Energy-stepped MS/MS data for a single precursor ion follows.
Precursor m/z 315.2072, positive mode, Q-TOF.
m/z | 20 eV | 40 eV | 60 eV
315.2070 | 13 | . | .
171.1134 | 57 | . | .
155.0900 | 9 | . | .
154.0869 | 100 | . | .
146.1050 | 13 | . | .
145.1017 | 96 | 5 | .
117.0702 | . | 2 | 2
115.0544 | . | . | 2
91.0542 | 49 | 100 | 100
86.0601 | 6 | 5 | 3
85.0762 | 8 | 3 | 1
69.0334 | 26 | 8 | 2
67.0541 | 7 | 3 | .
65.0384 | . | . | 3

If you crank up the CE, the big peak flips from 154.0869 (C8H12NO2+) to 91.0542 (C7H7+).
Which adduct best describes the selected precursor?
[M+H]+
Exercise: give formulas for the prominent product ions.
171.1134 C8H15N2O2+, 154.0869 C8H12NO2+, 145.1017 C11H13+, 91.0542 C7H7+, 69.0334 C4H5O+
Which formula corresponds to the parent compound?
C19H26N2O2
In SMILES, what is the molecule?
O=C(CCCNC(=O)C1CC1)NC(c1ccccc1)C1CCC1
